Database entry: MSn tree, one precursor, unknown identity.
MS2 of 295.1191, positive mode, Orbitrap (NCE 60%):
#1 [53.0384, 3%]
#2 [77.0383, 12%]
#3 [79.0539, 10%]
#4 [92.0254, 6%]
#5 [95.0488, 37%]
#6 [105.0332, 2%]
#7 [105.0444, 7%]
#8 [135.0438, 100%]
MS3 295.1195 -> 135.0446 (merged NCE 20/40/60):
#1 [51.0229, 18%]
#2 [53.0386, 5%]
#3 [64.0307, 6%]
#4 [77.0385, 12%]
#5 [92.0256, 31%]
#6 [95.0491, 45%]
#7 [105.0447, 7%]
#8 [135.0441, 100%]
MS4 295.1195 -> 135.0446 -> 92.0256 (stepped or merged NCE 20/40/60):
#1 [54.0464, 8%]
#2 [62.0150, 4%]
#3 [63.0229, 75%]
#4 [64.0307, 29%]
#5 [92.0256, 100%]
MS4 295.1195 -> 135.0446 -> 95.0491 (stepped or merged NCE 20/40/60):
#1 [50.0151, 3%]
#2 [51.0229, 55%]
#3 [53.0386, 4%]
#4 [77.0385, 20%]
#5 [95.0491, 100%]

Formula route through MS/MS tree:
C16H15N4O2+ -(C8H8N4)-> C8H7O2+ -(C2H3O)-> C6H4O+
C16H15N4O2+ -(C8H8N4)-> C8H7O2+ -(C2O)-> C6H7O+
Ion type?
[M+H]+
Q: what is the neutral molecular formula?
C16H14N4O2
Putative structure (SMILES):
COc1ccccc1C(=O)Nc1cn[nH]c1-c1ccccn1
